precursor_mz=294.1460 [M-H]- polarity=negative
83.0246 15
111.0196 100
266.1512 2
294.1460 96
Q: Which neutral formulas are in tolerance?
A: C14H21N3O4 (+0.2 ppm), C12H23F2N3OS (+1.0 ppm), C14H27ClFNS (-1.4 ppm), C11H22FN3O5 (-3.6 ppm), C15H22FN3S (+4.8 ppm); 9 CHNOPSFCl formulas within 5 ppm
Q: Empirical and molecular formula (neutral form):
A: C14H21N3O4
Q: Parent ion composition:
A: C14H20N3O4-
Q: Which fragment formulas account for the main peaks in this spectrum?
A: 111.0196 C4H3N2O2-, 83.0246 C3H3N2O-
Q: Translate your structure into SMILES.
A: COC1CCCC(NC(=O)CCn2cc[nH]c(=O)c2=O)C1
Q: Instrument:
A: Orbitrap ID-X
Q: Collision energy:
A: 20% (normalized)
